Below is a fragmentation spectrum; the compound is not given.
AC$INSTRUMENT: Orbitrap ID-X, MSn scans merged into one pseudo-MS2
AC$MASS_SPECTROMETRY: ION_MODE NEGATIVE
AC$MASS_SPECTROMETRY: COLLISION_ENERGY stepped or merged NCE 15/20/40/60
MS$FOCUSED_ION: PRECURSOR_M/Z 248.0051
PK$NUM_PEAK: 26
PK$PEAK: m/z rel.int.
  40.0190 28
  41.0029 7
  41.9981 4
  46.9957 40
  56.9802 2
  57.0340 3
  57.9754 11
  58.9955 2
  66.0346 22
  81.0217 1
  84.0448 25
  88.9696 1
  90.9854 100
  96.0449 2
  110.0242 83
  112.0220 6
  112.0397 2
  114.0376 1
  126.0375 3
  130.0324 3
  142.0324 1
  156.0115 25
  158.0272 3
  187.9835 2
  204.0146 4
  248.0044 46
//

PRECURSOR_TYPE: [M-H]-
Determine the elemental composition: C8H11NO4S2
Which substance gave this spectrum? Erdosteine
Best-matching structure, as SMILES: O=C(O)CSCC(=O)NC1CCSC1=O
